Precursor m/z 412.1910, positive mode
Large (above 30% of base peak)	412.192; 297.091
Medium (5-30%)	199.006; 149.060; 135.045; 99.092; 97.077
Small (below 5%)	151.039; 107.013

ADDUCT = [M+H]+
NEUTRAL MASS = 411.1828
FORMULA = C19H29N3O5S
FRAGMENTS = 297.091 C13H17N2O4S+; 135.045 C8H7O2+; 97.077 C5H9N2+
RDBE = 7
SMILES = CCC(CC)NC(=O)CN1CCN(S(=O)(=O)c2ccc3c(c2)OCCO3)CC1
NAME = 2-[4-(2,3-dihydro-1,4-benzodioxine-6-sulfonyl)piperazin-1-yl]-N-(pentan-3-yl)acetamide
INSTRUMENT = Bruker timsTOF Pro 2
COLLISION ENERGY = stepped 20/40/60 eV
CCS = 207.0
